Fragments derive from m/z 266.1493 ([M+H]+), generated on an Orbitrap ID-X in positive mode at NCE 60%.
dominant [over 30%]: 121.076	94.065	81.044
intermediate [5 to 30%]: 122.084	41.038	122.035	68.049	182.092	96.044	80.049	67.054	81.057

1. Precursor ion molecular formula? C13H20N3O3+
2. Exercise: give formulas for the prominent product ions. 121.076 C7H9N2+, 94.065 C6H8N+, 81.044 C4H5N2+
3. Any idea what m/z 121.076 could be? C7H9N2+
4. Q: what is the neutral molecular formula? C13H19N3O3
5. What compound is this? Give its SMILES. O=C(NOC1CCCCO1)C1CCCn2nccc21
